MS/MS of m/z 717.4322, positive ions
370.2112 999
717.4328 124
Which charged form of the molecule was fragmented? [2M+Na]+. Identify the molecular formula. C19H29N3O3. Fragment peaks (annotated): 370.2112 C19H29N3NaO3+. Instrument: Bruker timsTOF Pro 2. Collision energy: 20 eV. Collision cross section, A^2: 264.2.
